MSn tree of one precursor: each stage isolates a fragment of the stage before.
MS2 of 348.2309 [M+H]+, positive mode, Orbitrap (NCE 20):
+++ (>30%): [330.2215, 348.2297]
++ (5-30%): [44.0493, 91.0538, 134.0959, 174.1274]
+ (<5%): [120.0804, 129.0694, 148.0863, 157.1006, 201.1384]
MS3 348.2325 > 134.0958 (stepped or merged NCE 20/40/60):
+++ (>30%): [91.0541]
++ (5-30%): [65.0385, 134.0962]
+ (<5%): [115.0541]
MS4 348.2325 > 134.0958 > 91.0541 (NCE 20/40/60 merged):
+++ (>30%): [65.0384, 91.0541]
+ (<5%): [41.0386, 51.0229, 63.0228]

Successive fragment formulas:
C24H30NO+ -(C15H18O)-> C9H12N+ -(C2H5N)-> C7H7+
{"formula": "C24H29NO", "smiles": "CN(CC#CCC(O)(c1ccccc1)C1CCCC1)Cc1ccccc1"}
